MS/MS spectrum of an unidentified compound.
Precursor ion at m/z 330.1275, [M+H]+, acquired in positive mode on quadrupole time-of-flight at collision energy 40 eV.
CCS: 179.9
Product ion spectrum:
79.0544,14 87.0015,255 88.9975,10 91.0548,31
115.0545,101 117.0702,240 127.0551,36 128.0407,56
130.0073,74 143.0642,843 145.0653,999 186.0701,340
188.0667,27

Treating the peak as [M+H]+ leaves a neutral of 330.1275 - 1.0073 = 329.1202 Da.
For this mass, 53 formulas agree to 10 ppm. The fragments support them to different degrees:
C8H21FN7O2PS +1.0 ppm, 100%
C17H19N3O2S +1.3 ppm, 98%
C14H20FN3O3S -2.2 ppm, 98%
C10H16FN9OS +6.0 ppm, 98%
Parsimony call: C17H19N3O2S (+1.3 ppm, RDBE 10) beats C8H21FN7O2PS, which covers the fragments equally but needs more heteroatom kinds.
What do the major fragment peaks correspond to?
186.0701 C7H12N3OS+, loss of C10H8O
145.0653 C10H9O+, loss of C7H11N3OS
143.0642 C6H11N2S+, loss of C11H9NO2
117.0702 C9H9+, loss of C8H11N3O2S
87.0015 C2H3N2S+, loss of C15H17NO2
The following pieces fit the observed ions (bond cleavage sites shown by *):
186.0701 *NC(=O)c1snnc1C(C)(C)C
145.0653 *C(C)c1cc2ccccc2o1
143.0642 *c1snnc1C(C)(C)C
87.0015 *c1nnsc1*
Best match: N-[1-(1-benzofuran-2-yl)ethyl]-4-tert-butyl-1,2,3-thiadiazole-5-carboxamide (C17H19N3O2S), SMILES CC(NC(=O)c1snnc1C(C)(C)C)c1cc2ccccc2o1
